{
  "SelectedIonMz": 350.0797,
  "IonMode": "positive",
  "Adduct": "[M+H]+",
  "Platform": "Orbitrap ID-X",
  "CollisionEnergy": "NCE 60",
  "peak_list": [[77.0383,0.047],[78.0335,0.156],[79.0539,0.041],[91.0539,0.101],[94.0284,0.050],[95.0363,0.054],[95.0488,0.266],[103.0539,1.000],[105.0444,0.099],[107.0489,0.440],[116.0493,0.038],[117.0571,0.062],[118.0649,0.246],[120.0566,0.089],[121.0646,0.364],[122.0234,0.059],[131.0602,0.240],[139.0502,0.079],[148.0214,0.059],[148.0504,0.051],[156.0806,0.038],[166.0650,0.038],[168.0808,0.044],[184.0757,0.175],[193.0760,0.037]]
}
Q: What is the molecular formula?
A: C15H15N3O5S
Q: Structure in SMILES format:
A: NS(=O)(=O)c1ccc(CCNC(=O)c2ccnc(C(=O)O)c2)cc1
